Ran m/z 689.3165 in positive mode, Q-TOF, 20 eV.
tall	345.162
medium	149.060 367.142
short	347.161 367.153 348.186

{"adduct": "[2M+H]+", "formula": "C19H21FN2O3", "groups": "amide; methoxy; benzene ring; aryl fluoride", "smiles": "c1(C(=O)NCCNC(=O)Cc2ccc(F)cc2)ccc(OC)cc1C"}
